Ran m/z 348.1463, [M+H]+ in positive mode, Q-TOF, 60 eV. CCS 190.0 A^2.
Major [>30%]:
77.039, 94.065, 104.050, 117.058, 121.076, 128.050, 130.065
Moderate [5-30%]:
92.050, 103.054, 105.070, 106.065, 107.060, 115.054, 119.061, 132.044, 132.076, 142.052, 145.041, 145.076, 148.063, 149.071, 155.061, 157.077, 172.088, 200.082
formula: C19H17N5O2
groups: lactam, urea, benzene ring, pyrazole
smiles: Cc1cn(-c2ccccc2)nc1NC(=O)Nc1ccc2c(c1)CC(=O)N2
name: 3-(4-methyl-1-phenyl-1H-pyrazol-3-yl)-1-(2-oxo-2,3-dihydro-1H-indol-5-yl)urea
